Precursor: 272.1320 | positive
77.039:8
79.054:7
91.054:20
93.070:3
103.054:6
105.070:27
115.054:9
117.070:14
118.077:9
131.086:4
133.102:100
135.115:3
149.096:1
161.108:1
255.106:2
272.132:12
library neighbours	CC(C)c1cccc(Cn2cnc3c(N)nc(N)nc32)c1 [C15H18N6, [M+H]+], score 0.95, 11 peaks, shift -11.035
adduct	[M+H]+
candidate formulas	C13H21NO3S (+1.9 ppm), C10H22FNO4S (-2.3 ppm), C8H22ClN5OS (+5.0 ppm), C14H14FN5 (+5.2 ppm), C7H22N5O2PS (+5.7 ppm); 15 CHNOPSFCl formulas within 10 ppm
formula	C13H21NO3S
rdbe	4
smiles	Cc1cc(C)c(C)c(S(=O)(=O)NCC(C)O)c1C
name	N-(2-hydroxypropyl)-2,3,5,6-tetramethylbenzene-1-sulfonamide
instrument	Bruker timsTOF Pro 2
collision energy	stepped 20/40/60 eV
ccs	166.2
